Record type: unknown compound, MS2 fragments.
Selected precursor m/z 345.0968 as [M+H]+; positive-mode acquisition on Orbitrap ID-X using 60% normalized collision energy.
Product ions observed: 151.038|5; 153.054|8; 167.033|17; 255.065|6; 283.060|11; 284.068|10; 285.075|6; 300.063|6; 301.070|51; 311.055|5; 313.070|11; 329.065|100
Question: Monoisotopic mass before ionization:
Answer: 344.0896
Question: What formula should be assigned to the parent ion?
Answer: C18H17O7+
Question: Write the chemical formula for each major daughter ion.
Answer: 329.065 C17H13O7+; 313.070 C17H13O6+; 301.070 C16H13O6+; 283.060 C16H11O5+; 167.033 C8H7O4+
Question: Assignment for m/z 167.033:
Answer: C8H7O4+
Question: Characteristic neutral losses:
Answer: CH4O (methanol) to 313.070
Question: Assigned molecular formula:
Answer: C18H16O7
Question: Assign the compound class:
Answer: Flavonoids
Question: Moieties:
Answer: phenol, methoxy, benzene ring
Question: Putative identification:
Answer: Quercetin 3',4',7-trimethyl ether
Question: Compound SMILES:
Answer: COc1cc(O)c2c(=O)c(O)c(-c3ccc(OC)c(OC)c3)oc2c1
Question: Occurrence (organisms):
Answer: Dasiphora fruticosa
